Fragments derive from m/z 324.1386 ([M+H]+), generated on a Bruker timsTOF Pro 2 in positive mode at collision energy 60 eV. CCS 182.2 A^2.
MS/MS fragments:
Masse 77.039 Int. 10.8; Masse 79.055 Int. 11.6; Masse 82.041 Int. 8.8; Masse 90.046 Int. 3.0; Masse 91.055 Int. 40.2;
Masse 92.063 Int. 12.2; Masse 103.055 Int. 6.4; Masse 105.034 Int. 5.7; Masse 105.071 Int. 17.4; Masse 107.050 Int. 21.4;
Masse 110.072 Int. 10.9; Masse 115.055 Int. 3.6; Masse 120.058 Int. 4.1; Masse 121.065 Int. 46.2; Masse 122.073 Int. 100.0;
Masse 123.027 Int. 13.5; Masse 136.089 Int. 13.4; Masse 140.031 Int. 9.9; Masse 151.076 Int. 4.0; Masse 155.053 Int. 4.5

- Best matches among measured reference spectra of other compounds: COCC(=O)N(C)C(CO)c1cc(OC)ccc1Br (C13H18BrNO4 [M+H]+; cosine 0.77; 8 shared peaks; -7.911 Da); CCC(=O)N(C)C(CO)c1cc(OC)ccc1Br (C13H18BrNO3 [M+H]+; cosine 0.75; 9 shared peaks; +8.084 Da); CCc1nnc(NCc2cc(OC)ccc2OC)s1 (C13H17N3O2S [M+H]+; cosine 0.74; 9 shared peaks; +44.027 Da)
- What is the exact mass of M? 323.1304
- Molecular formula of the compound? C15H21N3O3S
- Peak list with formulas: 123.027 C7H7S+; 121.065 C8H9O+; 110.072 C5H8N3+; 105.071 C8H9+; 92.063 C7H8+; 91.055 C7H7+; 82.041 C3H4N3+; 77.039 C6H5+
- What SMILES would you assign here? O(C)c1ccc(S(=O)(=O)Nc2cnn(C(C)C)c2)c(C)c1C
- Molecule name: 4-methoxy-2,3-dimethyl-N-[1-(propan-2-yl)-1H-pyrazol-4-yl]benzene-1-sulfonamide
